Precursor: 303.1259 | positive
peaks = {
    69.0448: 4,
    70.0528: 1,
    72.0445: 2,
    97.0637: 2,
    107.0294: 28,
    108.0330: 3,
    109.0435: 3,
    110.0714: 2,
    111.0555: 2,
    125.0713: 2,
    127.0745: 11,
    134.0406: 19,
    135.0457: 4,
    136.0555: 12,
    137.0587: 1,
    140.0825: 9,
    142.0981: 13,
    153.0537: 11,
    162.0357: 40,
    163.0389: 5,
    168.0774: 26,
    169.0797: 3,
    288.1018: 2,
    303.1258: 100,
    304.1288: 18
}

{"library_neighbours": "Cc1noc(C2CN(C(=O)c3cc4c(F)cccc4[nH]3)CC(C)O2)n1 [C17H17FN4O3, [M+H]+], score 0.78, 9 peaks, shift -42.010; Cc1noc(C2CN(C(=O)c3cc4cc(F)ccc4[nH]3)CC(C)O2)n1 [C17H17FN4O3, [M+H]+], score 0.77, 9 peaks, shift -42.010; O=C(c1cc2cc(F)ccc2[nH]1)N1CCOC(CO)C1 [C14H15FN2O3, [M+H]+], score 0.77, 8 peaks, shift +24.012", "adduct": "[M+H]+", "formula": "C15H15FN4O2", "fragments": "168.0774 C7H10N3O2+; 162.0357 C9H5FNO+; 142.0981 C6H12N3O+; 136.0555 C8H7FN+; 134.0406 C8H5FN+", "groups": "amide, methoxy, benzene ring, indole, pyrazole, aryl fluoride", "smiles": "O=C(Nc1c(C)nn(C)c1OC)c1cc2c(F)cccc2[nH]1", "instrument": "Bruker timsTOF Pro 2", "collision_energy": "20/40/60 eV combined", "ccs": "175.0"}
